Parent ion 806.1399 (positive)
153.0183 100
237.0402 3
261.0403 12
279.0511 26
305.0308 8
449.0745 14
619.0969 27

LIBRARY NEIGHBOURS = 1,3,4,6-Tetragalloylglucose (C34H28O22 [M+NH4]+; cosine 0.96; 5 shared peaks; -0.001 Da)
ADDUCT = [M+NH4]+
NEUTRAL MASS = 788.1072
FORMULA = C34H28O22
GROUPS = ester; phenol; alcohol; benzene ring
SMILES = O=C(OCC1OC(OC(=O)c2cc(O)c(O)c(O)c2)C(OC(=O)c2cc(O)c(O)c(O)c2)C(O)C1OC(=O)c1cc(O)c(O)c(O)c1)c1cc(O)c(O)c(O)c1
NAME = 1,2,4,6-tetragalloylglucose
REPORTED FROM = Punica granatum, Phyllanthus niruri and 1 more
INSTRUMENT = Orbitrap ID-X
COLLISION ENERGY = NCE 15%
